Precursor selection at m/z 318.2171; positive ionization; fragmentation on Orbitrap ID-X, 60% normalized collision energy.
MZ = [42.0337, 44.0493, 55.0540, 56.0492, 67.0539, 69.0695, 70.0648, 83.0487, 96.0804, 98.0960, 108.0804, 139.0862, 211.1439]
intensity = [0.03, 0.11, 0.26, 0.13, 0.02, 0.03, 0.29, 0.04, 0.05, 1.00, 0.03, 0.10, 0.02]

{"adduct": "[M+H]+", "neutral_mass": "317.2103", "fragments": "98.0960 C6H12N+, 70.0648 C4H8N+, 55.0540 C4H7+", "formula": "C18H27N3O2", "smiles": "Cc1cccc(NC(=O)NC2CCN(CC3CCOC3)CC2)c1"}
